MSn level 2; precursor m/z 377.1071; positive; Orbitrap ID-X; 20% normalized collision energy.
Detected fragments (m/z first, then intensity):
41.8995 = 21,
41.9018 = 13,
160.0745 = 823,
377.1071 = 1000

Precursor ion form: [M+H]+
Neutral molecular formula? C20H16N4O2S
What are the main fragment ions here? 160.0745 C8H8N4+
Molecular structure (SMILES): O=S(=O)(Nc1cc(-c2cccnc2)[nH]n1)c1cccc(-c2ccccc2)c1
